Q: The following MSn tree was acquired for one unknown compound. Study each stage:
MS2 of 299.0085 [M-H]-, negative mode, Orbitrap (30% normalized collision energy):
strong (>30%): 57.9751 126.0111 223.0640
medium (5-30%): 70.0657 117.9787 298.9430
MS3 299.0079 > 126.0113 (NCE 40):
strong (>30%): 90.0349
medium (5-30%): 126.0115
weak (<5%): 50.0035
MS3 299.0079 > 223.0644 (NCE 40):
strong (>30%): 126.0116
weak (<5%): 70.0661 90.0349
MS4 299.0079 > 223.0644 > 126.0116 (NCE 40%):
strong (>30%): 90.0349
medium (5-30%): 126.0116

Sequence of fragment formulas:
C12H12ClN2OS2- -(C6H7NOS2)-> C6H5ClN-
FORMULA: C12H13ClN2OS2
SMILES: O=C(CCSC1=NCCS1)Nc1ccccc1Cl
